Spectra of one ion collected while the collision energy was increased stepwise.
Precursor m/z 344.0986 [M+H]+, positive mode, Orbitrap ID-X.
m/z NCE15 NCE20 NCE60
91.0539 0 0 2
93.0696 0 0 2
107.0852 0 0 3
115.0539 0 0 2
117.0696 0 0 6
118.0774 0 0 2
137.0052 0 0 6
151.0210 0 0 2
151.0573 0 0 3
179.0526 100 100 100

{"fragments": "179.0526 C10H11OS+", "formula": "C15H21NO4S2", "smiles": "CC1CCc2sc(C(=O)NS(=O)(=O)CC3CCCO3)cc2C1"}
